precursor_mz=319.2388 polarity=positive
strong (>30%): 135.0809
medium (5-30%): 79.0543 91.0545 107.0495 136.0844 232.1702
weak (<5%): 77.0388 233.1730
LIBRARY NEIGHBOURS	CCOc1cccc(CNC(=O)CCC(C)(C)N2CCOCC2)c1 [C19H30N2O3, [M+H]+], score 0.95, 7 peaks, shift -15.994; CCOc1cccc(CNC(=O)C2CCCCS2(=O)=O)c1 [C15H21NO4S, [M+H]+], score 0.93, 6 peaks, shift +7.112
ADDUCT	[M+H]+
NEUTRAL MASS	318.2307
CANDIDATE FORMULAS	C19H30N2O2 (+2.5 ppm), C18H35ClO2 (-3.3 ppm), C14H28F2N6 (-8.9 ppm); 9 CHNOPSFCl formulas within 10 ppm
FORMULA	C19H30N2O2
DIAGNOSTIC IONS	91.0545 = benzyl/tropylium, 77.0388 = phenyl
GROUPS	amide; secondary amine; benzene ring
NAME	1-{[(3-ethoxyphenyl)methyl]amino}-N-propylcyclohexane-1-carboxamide
SMILES	CCCNC(=O)C1(NCc2cccc(OCC)c2)CCCCC1
INSTRUMENT	Bruker timsTOF Pro 2
COLLISION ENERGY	40 eV
CCS	187.5
